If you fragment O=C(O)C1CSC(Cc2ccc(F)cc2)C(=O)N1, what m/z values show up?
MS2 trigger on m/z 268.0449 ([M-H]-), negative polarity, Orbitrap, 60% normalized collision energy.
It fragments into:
- abundant (>30%): 121.045 [C8H6F-]; 115.009 [C4H5NOS-]; 72.975 [C2HOS-]; 41.998 [CNO-]
- less abundant (5-30%): 163.056 [C10H8FO-]; 135.061 [C9H8F-]; 95.030 [C6H4F-]; 71.967 [C2OS-]
